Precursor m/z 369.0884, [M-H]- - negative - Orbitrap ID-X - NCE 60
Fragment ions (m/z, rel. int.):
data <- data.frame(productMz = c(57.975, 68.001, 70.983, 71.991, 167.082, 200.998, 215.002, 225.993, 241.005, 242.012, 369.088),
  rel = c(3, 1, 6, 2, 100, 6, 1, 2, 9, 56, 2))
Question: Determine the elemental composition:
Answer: C17H17F3N2O2S
Question: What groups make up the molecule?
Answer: amide; benzene ring; thiazole; trifluoromethyl
Question: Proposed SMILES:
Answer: C(F)(F)(F)c1cccc(-c2csc(NC(=O)C3(C)CCOCC3)n2)c1
